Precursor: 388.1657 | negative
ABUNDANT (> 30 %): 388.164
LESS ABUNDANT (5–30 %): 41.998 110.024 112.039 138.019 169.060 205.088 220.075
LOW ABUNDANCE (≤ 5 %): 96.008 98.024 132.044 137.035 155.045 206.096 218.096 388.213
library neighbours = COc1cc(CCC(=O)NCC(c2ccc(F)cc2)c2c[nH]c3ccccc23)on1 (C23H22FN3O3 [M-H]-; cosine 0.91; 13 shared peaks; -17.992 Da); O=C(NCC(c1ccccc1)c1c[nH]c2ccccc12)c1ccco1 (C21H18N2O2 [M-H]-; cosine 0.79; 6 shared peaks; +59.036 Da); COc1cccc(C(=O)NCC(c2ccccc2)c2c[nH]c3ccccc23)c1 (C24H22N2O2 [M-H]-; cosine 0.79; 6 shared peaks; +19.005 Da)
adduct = [M-H]-
neutral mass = 389.1739
candidate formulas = C23H23N3O3 (-2.5 ppm), C17H28ClN3O5 (+3.2 ppm), C15H30ClF2N3O2S (+3.7 ppm); 47 CHNOPSFCl formulas within 5 ppm
formula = C23H23N3O3
fragments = 169.060 C7H9N2O3-, 112.039 C5H6NO2-, 41.998 CNO-
smiles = COc1cc(CCC(=O)NCC(c2ccccc2)c2c[nH]c3ccccc23)on1
instrument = Orbitrap ID-X
collision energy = 20% (normalized)
